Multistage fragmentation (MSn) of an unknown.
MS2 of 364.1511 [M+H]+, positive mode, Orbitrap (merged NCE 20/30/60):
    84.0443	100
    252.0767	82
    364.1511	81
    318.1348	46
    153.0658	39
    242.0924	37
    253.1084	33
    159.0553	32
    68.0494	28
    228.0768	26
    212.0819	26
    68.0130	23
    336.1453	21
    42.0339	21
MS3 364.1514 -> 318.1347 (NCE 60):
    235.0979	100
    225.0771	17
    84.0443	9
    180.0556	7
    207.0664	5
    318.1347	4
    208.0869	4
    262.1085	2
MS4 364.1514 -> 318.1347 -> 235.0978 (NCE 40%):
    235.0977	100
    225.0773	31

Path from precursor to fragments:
C18H18N7O2+ -(H2N2O)-> C18H16N5O+
{"formula": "C18H17N7O2", "smiles": "Cc1cc(=O)[nH]c(-c2cccc(NC(=O)c3cn(CCCC#N)nn3)c2)n1"}
